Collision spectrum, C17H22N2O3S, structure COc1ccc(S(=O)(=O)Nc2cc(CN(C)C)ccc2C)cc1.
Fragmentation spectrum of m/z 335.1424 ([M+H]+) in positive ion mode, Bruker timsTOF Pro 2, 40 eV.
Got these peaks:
s 30-100%: 107.0495 [C7H7O+], 171.0118 [C7H7O3S+], 119.0732 [C8H9N+], 123.0446, 77.0386 [C6H5+]
m 5-30%: 91.0543 [C7H7+], 211.0996, 135.0559, 134.0608, 155.0170 [C7H7O2S+], 92.0258 [C6H4O+], 199.1126, 196.0755, 226.1220, 209.0971, 118.0654 [C8H8N+], 106.0654 [C7H8N+], 195.1042, 194.0731, 173.0096
